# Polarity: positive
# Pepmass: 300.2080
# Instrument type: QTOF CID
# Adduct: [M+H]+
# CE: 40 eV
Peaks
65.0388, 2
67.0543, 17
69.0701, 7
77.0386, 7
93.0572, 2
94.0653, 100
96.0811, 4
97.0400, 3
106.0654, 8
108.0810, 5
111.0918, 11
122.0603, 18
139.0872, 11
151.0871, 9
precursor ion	C18H26N3O+
formula	C18H25N3O
groups	amide; aniline nitrogen; nitrile; benzene ring
smiles	CC1CC(C#N)(C(=O)NCC(Nc2ccccc2)C(C)C)C1
name	1-cyano-3-methyl-N-[3-methyl-2-(phenylamino)butyl]cyclobutane-1-carboxamide
